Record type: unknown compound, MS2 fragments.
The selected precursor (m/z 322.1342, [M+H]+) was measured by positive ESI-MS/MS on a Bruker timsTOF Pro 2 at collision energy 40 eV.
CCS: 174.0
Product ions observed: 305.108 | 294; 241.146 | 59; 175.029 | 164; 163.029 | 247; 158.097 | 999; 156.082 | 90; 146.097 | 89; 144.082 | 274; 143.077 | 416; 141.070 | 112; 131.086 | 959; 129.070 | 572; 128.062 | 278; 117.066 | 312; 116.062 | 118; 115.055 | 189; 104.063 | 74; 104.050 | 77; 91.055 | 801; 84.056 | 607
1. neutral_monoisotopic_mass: 321.1259
2. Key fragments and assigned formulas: 305.108 C14H17N4O2S+, 158.097 C11H12N+, 144.082 C10H10N+, 131.086 C10H11+, 129.070 C10H9+, 128.062 C10H8+, 91.055 C7H7+, 84.056 C3H6N3+
3. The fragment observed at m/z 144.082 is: C10H10N+
4. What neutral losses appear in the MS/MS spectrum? H3N (ammonia) to 305.108
5. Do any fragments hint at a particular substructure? 91.055 = benzyl/tropylium
6. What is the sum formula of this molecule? C14H19N5O2S
7. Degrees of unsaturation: 8
8. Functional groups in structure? primary amine, sulfonamide, benzene ring, pyrrolidine
9. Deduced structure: Cn1cnnc1S(=O)(=O)N1CC(CN)C(c2ccccc2)C1
10. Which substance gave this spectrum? 1-[(3R,4R)-1-[(4-methyl-4H-1,2,4-triazol-3-yl)sulfonyl]-4-phenylpyrrolidin-3-yl]methanamine
